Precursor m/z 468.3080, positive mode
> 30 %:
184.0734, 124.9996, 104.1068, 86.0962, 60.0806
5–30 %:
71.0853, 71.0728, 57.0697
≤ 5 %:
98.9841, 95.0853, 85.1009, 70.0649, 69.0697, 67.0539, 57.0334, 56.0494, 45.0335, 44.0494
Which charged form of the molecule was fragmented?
[M]+
What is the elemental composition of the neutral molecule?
C22H47NO7P+
What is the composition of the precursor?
C22H47NO7P+
Fragment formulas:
184.0734 C5H15NO4P+; 124.9996 C2H6O4P+; 104.1068 C5H14NO+; 86.0962 C5H12N+; 71.0853 C5H11+; 71.0728 C4H9N+; 60.0806 C3H10N+; 57.0697 C4H9+
Can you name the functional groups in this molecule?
ester; alcohol; quaternary ammonium; phosphate; long alkyl chain
Common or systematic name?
1-Myristoyl-sn-glycero-3-phosphocholine
SMILES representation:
CCCCCCCCCCCCCC(=O)OCC(O)COP(=O)(O)OCC[N+](C)(C)C
Instrument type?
Orbitrap ID-X
CE:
NCE 60%
